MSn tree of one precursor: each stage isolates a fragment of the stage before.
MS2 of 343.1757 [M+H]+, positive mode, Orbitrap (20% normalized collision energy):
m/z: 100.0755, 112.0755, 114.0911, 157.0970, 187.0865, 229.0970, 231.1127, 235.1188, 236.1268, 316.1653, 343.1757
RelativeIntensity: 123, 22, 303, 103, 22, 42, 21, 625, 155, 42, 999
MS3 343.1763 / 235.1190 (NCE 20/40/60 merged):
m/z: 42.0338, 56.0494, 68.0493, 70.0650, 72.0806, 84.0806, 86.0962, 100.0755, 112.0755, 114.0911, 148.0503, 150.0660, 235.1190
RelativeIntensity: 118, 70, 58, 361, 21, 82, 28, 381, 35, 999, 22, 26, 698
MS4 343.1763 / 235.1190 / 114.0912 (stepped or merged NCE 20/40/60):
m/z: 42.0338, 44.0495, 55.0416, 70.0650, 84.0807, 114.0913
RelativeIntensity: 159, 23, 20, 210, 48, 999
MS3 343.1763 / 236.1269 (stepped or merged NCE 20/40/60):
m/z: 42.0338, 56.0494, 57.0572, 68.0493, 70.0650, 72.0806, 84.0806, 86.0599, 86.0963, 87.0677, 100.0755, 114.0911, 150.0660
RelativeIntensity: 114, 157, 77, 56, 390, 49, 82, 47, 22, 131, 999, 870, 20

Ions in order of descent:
C18H23N4O3+, minus C7H8O gives C11H15N4O2+, minus C5H3N3O gives C6H12NO+
formula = C18H22N4O3
smiles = c1(COc2ccccc2C)nc(C#N)c(NCCN2CCOCC2)o1
